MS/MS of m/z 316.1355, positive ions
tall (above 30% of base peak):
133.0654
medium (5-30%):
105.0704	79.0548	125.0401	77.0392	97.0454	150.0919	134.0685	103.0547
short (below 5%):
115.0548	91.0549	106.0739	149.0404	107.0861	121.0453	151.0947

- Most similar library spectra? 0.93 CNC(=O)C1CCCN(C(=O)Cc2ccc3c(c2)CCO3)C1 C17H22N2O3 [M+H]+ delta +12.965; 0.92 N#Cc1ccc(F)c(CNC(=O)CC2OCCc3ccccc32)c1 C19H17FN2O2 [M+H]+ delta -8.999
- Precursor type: [M+H]+
- If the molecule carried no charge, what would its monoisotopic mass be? 315.1271
- Neutral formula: C18H18FNO3
- Putative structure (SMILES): CCc1ccccc1C(=O)NC(CC(=O)O)c1ccc(F)cc1
- Instrument: Bruker timsTOF Pro 2
- Which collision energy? stepped 20/40/60 eV
- CCS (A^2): 173.0
